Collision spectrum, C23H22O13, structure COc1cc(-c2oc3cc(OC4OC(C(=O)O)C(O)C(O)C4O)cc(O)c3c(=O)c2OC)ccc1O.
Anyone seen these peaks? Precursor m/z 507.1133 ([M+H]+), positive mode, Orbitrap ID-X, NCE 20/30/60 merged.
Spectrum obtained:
245.0445 : 2 C13H9O5+ | 273.0399 : 3 C14H9O6+ | 288.0634 : 2 C15H12O6+ | 301.0347 : 10 C15H9O7+ | 315.0503 : 11 C16H11O7+ | 316.0580 : 58 C16H12O7+ | 331.0814 : 100 C17H15O7+ | 507.1136 : 7 C23H23O13+
